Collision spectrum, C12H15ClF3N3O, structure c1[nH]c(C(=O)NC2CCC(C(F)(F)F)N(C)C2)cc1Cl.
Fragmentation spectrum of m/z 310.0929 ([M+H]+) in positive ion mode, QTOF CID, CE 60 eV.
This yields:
- INTENSE, over 30%: 166.0845 [C7H11F3N+]; 127.9903 [C5H3ClNO+]; 99.9953 [C4H3ClN+]; 138.0533 [C5H7F3N+]; 82.0657 [C5H8N+]
- MODERATE, 5 to 30%: 112.0373 [C3H5F3N+]; 96.0814 [C6H10N+]; 97.0884 [C6H11N+]
- FAINT, up to 5%: 110.0214 [C3H3F3N+]; 92.0308 [C3H4F2N+]; 164.0681 [C7H9F3N+]; 146.0785 [C7H10F2N+]; 80.0493 [C5H6N+]; 116.0880 [C6H11FN+]; 102.0100; 72.9845
